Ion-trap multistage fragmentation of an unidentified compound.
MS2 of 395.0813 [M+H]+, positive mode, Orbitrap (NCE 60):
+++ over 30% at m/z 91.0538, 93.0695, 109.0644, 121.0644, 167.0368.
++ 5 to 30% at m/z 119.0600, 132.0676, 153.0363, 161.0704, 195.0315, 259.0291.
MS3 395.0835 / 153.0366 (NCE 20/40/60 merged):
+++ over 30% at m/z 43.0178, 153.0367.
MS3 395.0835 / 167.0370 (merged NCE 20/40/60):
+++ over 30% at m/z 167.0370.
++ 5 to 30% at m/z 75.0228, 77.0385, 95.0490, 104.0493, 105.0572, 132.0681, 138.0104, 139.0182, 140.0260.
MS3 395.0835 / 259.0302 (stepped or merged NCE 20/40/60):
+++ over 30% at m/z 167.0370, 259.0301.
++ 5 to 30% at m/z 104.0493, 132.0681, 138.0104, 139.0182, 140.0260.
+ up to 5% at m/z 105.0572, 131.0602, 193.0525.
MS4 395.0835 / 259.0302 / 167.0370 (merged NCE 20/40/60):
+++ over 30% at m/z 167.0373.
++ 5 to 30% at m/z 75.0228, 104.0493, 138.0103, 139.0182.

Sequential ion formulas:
C18H20ClN2O4S+, minus C10H12O4S gives C8H8ClN2+
C18H20ClN2O4S+, minus C8H8O2 gives C10H12ClN2O2S+, minus C2H4O2S gives C8H8ClN2+
FORMULA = C18H19ClN2O4S
SMILES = Cc1cccc(OCC(=O)Nc2ccc(Cl)c(N3CCCS3(=O)=O)c2)c1
